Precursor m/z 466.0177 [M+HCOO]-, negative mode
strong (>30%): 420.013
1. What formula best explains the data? C15H14F3N3O2S3
2. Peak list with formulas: 420.013 C15H13F3N3O2S3-
3. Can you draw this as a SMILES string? Cc1sc(-c2cc(C(F)(F)F)[nH]n2)cc1S(=O)(=O)NCCc1cccs1
4. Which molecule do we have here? 2-METHYL-N-[2-(THIOPHEN-2-YL)ETHYL]-5-[5-(TRIFLUOROMETHYL)-1H-PYRAZOL-3-YL]THIOPHENE-3-SULFONAMIDE
5. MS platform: Orbitrap ID-X
6. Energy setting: NCE 15%
